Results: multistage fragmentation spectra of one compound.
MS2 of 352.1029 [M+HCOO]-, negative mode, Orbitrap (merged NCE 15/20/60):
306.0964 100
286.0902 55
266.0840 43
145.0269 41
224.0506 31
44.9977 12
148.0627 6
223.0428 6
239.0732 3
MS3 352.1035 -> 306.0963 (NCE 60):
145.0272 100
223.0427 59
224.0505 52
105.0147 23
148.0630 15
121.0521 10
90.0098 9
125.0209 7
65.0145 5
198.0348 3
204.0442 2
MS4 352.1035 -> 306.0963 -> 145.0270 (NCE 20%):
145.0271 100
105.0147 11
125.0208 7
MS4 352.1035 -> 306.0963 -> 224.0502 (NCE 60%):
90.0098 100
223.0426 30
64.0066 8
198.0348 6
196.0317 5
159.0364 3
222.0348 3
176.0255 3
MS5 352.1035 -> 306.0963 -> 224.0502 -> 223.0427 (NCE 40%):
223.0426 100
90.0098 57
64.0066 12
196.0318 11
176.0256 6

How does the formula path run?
C15H13F3N5O2- -(CH2O2)-> C14H11F3N5- -(C7H7N5)-> C7H4F3-
- Neutral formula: C14H12F3N5
- Name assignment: 1-methyl-N-[2-(2,3,4-trifluorophenyl)ethyl]-1H-pyrazolo[3,4-d]pyrimidin-4-amine
- Structural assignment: Cn1ncc2c(NCCc3ccc(F)c(F)c3F)ncnc21
